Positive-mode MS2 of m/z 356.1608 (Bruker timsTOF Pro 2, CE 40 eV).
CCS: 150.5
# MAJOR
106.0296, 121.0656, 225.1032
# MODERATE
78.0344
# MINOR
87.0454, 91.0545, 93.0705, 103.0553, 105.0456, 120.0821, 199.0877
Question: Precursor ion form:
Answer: [M+H]+
Question: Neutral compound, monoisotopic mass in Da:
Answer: 355.1532
Question: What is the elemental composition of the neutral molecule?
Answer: C19H21N3O4
Question: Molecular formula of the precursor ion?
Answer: C19H22N3O4+
Question: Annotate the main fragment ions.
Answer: 225.1032 C14H13N2O+, 106.0296 C6H4NO+, 105.0456 C6H5N2+, 103.0553 C8H7+, 78.0344 C5H4N+
Question: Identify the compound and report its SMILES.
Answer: CC(NC(=O)C(C)(C)C(=O)O)c1ccc(NC(=O)c2ccncc2)cc1
Question: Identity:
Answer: 2,2-dimethyl-2-({1-[4-(pyridine-4-amido)phenyl]ethyl}carbamoyl)acetic acid
